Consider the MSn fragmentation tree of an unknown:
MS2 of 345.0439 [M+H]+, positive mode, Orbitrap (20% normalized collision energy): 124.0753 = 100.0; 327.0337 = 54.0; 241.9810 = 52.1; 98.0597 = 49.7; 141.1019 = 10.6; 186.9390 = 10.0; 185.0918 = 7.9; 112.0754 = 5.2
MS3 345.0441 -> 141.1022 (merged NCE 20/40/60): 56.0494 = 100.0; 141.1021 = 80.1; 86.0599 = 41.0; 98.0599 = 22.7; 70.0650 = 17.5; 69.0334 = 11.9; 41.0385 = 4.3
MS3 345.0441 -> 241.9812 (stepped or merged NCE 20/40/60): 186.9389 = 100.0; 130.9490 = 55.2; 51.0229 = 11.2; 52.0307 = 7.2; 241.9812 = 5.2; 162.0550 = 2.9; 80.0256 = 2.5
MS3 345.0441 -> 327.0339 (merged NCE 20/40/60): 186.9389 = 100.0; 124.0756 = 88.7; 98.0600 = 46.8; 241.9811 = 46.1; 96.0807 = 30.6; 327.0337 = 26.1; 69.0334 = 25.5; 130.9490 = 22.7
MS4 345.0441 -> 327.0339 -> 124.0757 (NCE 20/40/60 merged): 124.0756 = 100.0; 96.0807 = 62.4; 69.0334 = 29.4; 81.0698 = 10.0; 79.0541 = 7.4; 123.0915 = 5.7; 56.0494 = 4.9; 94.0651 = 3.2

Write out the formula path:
C13H18BrN2O4+ -(C6H5BrO3)-> C7H13N2O+
C13H18BrN2O4+ -(C4H9NO2)-> C9H9BrNO2+
C13H18BrN2O4+ -(H2O)-> C13H16BrN2O3+ -(C6H6BrNO2)-> C7H10NO+
FORMULA: C13H17BrN2O4
SMILES: Cc1cc(C(=O)NCC(O)CN2CCCC2=O)oc1Br
